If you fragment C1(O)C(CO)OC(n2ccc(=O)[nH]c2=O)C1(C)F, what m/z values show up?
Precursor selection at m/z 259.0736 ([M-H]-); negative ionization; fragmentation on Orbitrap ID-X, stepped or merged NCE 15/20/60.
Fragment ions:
239.0669,"100";216.0675,"7";196.0614,"38";111.0200,"3";108.0453,"17";106.0295,"3";96.0451,"6";80.0502,"2";59.0134,"5";44.9978,"2";41.9983,"37"
